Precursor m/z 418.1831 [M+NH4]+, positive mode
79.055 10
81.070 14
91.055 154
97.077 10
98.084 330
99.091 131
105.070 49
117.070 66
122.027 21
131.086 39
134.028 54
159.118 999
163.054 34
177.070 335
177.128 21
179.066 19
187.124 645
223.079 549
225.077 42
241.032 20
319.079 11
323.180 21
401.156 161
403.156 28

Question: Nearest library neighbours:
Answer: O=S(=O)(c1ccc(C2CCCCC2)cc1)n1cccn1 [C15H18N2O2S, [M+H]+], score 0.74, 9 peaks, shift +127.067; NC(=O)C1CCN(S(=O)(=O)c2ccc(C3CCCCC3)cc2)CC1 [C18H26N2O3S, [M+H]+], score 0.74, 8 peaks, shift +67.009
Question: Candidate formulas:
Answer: C16H22F2N6O2S (-0.1 ppm), C18H28N2O4S2 (+0.6 ppm), C14H25F5O7 (-6.9 ppm); 144 CHNOPSFCl formulas within 10 ppm
Question: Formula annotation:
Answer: C18H28N2O4S2
Question: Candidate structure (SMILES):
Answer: CS(=O)(=O)N1CCCN(S(=O)(=O)c2ccc(C3CCCCC3)cc2)CC1
Question: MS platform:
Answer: Bruker timsTOF Pro 2
Question: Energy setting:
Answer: 40 eV
Question: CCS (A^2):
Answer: 203.0
